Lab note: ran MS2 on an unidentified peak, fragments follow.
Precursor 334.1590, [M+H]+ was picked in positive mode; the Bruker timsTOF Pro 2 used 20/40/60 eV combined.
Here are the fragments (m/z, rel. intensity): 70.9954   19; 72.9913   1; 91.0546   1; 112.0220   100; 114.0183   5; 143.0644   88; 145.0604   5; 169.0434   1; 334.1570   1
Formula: C17H23N3O2S
Smiles: Cc1nc(CN(C)C(=O)NC(C)COc2ccccc2C)cs1
